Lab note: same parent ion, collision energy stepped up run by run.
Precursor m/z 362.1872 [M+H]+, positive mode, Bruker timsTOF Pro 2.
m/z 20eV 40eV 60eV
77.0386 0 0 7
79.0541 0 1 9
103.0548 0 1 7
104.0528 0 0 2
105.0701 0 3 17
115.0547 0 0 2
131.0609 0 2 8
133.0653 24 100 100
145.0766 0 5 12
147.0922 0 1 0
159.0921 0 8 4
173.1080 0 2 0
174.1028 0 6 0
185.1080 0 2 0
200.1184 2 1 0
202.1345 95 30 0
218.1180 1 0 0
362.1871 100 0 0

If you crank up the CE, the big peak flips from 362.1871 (C22H24N3O2+) to 133.0653 (C9H9O+).
formula: C22H23N3O2
smiles: N#Cc1ccccc1N1CCCN(C(=O)Cc2ccc3c(c2)CCO3)CC1
